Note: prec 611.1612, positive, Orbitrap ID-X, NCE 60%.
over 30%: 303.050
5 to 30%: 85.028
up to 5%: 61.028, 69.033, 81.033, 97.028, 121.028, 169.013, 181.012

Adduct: [M+H]+
Neutral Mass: 610.1534
Precursor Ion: C27H31O16+
Fragments: 303.050 C15H11O7+, 85.028 C4H5O2+
Formula: C27H30O16
Rdbe: 13
Class: Phenylpropanoids and polyketides > Flavonoids
Np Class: Shikimates and Phenylpropanoids; Flavonoids; Flavonols
Groups: phenol, alcohol, glycoside, benzene ring
Name: Sinocrassoside C1
Smiles: CC1OC(Oc2cc(O)c3c(=O)c(OC4OC(CO)C(O)C(O)C4O)c(-c4ccc(O)cc4)oc3c2O)C(O)C(O)C1O
Reported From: Sinocrassula indica, Sedum sarmentosum
